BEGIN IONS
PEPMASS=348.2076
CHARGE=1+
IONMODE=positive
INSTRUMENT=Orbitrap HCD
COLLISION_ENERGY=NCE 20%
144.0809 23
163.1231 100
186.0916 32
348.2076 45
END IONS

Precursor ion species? [M+H]+
Formula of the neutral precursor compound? C22H25N3O
What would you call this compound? 3-(1-METHYL-1H-INDOL-5-YL)-1-(4-PHENYLPIPERAZIN-1-YL)PROPAN-1-ONE
Tentative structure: c1cc2cc(CCC(=O)N3CCN(c4ccccc4)CC3)ccc2n1C
